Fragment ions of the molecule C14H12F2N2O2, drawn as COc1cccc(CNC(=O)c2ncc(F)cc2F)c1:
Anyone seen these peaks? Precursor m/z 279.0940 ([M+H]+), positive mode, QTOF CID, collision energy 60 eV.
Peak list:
above 30% of base peak:
78.047 [C6H6+], 91.055 [C7H7+], 121.065 [C8H9O+]
5-30%:
77.039 [C6H5+], 106.041 [C7H6O+]
below 5%:
114.015 [C5H2F2N+]
Ion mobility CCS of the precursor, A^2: 158.6
